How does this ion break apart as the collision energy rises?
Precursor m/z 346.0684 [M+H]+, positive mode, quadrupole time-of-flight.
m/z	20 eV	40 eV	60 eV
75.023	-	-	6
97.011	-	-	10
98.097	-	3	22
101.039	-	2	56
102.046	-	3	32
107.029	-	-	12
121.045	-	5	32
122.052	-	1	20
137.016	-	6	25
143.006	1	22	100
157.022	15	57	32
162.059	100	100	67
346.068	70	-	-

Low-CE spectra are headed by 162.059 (C6H12NO2S+); high-CE spectra are headed by 143.006 (C7H5ClF+).
State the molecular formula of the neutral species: C15H17ClFNO3S. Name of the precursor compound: (3aR,6aS)-5-[3-(4-chloro-3-fluorophenyl)propanoyl]-hexahydro-1H-2lambda6-thieno[3,4-c]pyrrole-2,2-dione. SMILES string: O=C(CCc1ccc(Cl)c(F)c1)N1CC2CS(=O)(=O)CC2C1.
